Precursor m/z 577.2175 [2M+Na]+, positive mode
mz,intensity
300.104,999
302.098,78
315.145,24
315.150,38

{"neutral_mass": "277.1136", "formula": "C15H19NO2S", "instrument": "Bruker timsTOF Pro 2", "collision_energy": "20 eV", "ccs": "237.2"}
